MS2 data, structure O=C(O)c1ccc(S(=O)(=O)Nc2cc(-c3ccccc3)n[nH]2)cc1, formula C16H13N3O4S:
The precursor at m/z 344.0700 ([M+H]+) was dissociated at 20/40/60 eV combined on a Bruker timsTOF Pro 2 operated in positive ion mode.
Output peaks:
(77.0388, 10), (84.0558, 6), (102.0464, 6), (103.0545, 25),
(117.0577, 6), (118.0652, 7), (119.0605, 4), (130.0654, 32),
(131.0630, 14), (158.0716, 11), (159.0794, 89), (175.0512, 4),
(234.1023, 5), (278.0924, 5), (344.0705, 100)
CCS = 184.8
